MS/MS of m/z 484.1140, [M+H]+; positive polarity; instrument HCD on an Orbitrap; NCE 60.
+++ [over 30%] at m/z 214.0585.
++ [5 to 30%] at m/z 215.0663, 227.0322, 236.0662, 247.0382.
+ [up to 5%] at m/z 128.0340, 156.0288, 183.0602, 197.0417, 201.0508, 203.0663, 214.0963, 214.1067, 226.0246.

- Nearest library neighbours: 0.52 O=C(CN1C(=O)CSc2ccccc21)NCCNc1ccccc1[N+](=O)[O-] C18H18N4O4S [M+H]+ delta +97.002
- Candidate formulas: C14H23ClF5N7S2 (+0.5 ppm), C24H19F2N3O4S (+0.6 ppm), C16H23F6N3O3S2 (-3.7 ppm), C19H28ClFNO6PS (+4.1 ppm); 196 CHNOPSFCl formulas within 5 ppm
- Formula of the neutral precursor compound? C24H19F2N3O4S
- Fragment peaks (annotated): 247.0382 C14H9F2S+, 227.0322 C14H8FS+, 183.0602 C13H8F+
- SMILES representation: O=C1c2c(O)c(=O)ccn2N(C2c3ccccc3SCc3c2ccc(F)c3F)C2COCCN12
- Can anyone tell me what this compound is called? Baloxavir
